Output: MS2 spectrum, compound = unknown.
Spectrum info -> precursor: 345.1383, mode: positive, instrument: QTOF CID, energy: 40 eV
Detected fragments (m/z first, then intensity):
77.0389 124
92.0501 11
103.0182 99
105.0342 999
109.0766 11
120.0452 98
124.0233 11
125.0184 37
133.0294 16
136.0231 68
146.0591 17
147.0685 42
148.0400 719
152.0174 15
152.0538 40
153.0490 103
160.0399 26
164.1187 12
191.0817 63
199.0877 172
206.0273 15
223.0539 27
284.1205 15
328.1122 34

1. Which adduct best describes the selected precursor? [M+H]+
2. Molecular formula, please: C17H20N4O2S
3. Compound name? 4-[3-(1-ethyl-1H-pyrazol-4-yl)thiomorpholine-4-carbonyl]benzamide
4. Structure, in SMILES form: C1CN(C(=O)c2ccc(C(N)=O)cc2)C(c2cnn(CC)c2)CS1
